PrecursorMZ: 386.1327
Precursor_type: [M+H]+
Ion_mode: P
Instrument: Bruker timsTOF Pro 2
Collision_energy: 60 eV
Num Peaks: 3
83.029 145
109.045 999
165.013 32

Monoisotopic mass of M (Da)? 385.1260. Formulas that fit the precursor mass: C20H20FN3O2S (-1.6 ppm), C13H20N7O5P (-2.4 ppm), C14H19N5O8 (+5.4 ppm); 121 CHNOPSFCl formulas within 10 ppm. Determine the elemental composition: C20H20FN3O2S. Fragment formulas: 109.045 C7H6F+. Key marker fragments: 109.045 = fluorobenzyl. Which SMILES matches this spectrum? Cc1nn(Cc2ccc(F)cc2)c2sc(C(=O)NC3CC34CC(O)C4)cc12. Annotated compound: 1-[(4-fluorophenyl)methyl]-N-{5-hydroxyspiro[2.3]hexan-1-yl}-3-methyl-1H-thieno[2,3-c]pyrazole-5-carboxamide.
